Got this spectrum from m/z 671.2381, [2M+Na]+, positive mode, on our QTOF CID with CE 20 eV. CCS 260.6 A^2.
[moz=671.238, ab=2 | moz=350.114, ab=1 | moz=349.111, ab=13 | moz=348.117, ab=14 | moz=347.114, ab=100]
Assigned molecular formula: C16H21ClN2O3
